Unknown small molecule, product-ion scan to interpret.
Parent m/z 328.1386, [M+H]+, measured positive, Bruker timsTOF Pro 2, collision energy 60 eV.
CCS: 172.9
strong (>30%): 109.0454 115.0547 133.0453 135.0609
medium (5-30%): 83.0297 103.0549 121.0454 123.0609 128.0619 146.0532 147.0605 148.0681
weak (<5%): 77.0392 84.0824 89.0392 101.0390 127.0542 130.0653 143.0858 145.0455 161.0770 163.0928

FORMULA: C16H22FNO3S
SMILES: CCCS(=O)(=O)CC(=O)N1CC(C)CC1c1ccccc1F
